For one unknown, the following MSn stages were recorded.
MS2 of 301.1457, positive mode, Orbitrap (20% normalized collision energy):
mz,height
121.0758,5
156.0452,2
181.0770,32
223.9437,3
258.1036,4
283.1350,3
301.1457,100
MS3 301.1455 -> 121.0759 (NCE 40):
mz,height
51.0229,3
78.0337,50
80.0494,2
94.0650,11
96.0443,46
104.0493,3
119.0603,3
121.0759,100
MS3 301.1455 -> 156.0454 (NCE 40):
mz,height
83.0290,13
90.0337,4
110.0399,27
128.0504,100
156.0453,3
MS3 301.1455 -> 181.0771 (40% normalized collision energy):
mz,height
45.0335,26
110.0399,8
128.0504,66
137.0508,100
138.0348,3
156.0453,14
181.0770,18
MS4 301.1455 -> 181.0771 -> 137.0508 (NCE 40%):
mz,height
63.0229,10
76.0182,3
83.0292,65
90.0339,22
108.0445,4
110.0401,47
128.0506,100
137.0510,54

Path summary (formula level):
C16H18FN4O+ -(C9H9FN2O)-> C7H9N2+
C16H18FN4O+ -(C6H12FN3)-> C10H6NO+
C16H18FN4O+ -(C7H8N2)-> C9H10FN2O+ -(C2H4O)-> C7H6FN2+
ADDUCT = [M+H]+
FORMULA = C16H17FN4O
SMILES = Cc1nc(C(=O)N2CCN(c3ccccn3)CC2)ccc1F
